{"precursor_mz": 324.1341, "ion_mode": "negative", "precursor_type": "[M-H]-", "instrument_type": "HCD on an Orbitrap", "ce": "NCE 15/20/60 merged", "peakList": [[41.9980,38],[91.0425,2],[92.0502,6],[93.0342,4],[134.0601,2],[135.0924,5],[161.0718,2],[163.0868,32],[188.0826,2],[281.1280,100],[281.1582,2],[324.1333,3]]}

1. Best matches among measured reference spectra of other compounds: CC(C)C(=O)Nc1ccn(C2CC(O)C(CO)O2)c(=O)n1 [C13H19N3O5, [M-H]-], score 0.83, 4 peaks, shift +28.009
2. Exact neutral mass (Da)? 325.1426
3. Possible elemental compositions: C18H22ClF2N (+1.5 ppm), C12H24ClN3O5 (+2.9 ppm), C18H19N3O3 (-3.9 ppm), C10H21ClFN7O2 (-4.8 ppm), C10H20FN5O6 (+5.0 ppm); 22 CHNOPSFCl formulas within 5 ppm
4. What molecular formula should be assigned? C18H19N3O3
5. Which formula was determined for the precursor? C18H18N3O3-
6. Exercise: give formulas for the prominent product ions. 281.1280 C17H17N2O2-; 163.0868 C9H11N2O-; 135.0924 C8H11N2-; 93.0342 C6H5O-; 92.0502 C6H6N-; 41.9980 CNO-
7. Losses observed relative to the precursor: CHNO (isocyanic acid) to 281.1280
8. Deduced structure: c1cccc2c1C(NC(=O)Nc1cccc(C(=O)N(C)C)c1)CO2
